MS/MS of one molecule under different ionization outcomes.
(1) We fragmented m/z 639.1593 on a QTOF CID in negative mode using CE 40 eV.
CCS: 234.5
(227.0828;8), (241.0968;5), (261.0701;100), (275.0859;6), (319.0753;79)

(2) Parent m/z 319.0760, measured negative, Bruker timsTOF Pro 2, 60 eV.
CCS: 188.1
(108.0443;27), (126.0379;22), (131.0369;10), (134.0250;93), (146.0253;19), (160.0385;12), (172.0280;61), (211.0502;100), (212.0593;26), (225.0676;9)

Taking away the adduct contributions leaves 320.0833 from 639.1593 as [2M-H]-, 320.0833 from 319.0760 as [M-H]-.
FORMULA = C15H16N2O4S
FRAGMENTS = from the [M-H]- precursor, 160.0385 C9H6NO2-; 146.0253 C8H4NO2-; 134.0250 C7H4NO2-; 126.0379 C6H8NS-; 108.0443 C6H6NO-
SMILES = CC(C)c1nc(C(=O)Nc2cccc(OCC(=O)O)c2)cs1
